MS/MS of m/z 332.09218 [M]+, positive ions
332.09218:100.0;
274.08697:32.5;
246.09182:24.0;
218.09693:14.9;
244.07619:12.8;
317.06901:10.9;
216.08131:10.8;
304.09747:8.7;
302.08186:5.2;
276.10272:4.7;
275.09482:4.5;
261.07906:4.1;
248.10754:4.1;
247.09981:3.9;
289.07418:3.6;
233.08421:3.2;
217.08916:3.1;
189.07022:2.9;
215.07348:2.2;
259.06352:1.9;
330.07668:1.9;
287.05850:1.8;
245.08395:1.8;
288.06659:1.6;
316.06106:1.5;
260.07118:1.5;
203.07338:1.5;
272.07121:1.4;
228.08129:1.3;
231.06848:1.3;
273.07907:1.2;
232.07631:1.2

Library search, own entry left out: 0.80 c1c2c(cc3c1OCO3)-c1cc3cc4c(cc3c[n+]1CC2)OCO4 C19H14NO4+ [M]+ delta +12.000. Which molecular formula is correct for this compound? C20H14NO4+. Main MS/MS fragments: 317.06901 C19H11NO4+, 304.09747 C19H14NO3+, 302.08186 C19H12NO3+, 276.10272 C18H14NO2+, 275.09482 C18H13NO2+, 274.08697 C18H12NO2+, 246.09182 C17H12NO+, 244.07619 C17H10NO+. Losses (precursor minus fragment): CH3 (a methyl radical) to 317.06901; CO (carbon monoxide) to 304.09747; CH2O (formaldehyde) to 302.08186. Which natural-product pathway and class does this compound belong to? Alkaloids; Tyrosine alkaloids. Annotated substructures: benzene ring; pyridine. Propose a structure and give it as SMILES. C[n+]1cc2c3c(ccc2c2ccc4cc5c(cc4c21)OCO5)OCO3. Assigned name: Sanguinarine. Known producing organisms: Chelidonium majus, Sanguinaria canadensis, Papaver somniferum and others. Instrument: Orbitrap ID-X. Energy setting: NCE 20/60 merged.
